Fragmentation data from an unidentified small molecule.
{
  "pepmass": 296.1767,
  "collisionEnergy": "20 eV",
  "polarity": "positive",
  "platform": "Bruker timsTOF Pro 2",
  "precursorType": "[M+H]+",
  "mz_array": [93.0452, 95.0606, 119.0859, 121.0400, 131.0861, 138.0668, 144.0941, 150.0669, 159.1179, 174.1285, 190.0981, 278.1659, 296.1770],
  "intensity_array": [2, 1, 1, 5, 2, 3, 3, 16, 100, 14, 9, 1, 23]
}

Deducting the [M+H]+ adduct from the precursor gives 296.1767 - 1.0073 = 295.1694 Da.
Mass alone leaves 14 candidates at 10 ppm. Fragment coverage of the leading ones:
C15H22FN3O2 -0.6 ppm, 99%
C16H26NO2P -2.3 ppm, 76%
C18H21N3O +3.3 ppm, 100%
C15H25N3OS -8.2 ppm, 99%
Most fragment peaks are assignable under C18H21N3O, so it is kept (+3.3 ppm, RDBE 10).
Main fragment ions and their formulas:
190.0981 C10H12N3O+, loss of C8H10
174.1285 C12H16N+, loss of C6H6N2O
159.1179 C12H15+, loss of C6H7N3O
150.0669 C7H8N3O+, loss of C11H14
138.0668 C6H8N3O+, loss of C12H14
121.0400 C6H5N2O+, loss of C12H17N
Substructure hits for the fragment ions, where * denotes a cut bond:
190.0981 *C1CCCN1C(=O)c1nccnc1C
174.1285 *N1CCCC1c1ccc(C)c(C)c1
159.1179 *CCCC(*)c1ccc(C)c(C)c1
150.0669 *CN(*)C(=O)c1nccnc1C
Hence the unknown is Cc1ccc(C2CCCN2C(=O)c2nccnc2C)cc1C, corresponding to C18H21N3O.
